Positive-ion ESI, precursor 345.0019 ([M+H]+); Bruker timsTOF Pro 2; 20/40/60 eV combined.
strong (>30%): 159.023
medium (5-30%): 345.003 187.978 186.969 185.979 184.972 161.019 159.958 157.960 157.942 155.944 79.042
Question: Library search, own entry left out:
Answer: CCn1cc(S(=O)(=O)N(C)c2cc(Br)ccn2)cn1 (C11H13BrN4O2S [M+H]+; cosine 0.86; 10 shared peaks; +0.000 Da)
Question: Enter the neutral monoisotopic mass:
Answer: 343.9943
Question: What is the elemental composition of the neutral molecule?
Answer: C11H13BrN4O2S
Question: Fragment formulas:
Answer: 185.979 C6H7BrN2+; 184.972 C6H6BrN2+; 159.023 C5H7N2O2S+; 157.960 C5H5BrN+; 155.944 C5H3BrN+
Question: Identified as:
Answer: N-(3-bromopyridin-2-yl)-1-ethyl-N-methyl-1H-pyrazole-4-sulfonamide
Question: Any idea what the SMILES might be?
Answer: CCn1cc(S(=O)(=O)N(C)c2ncccc2Br)cn1
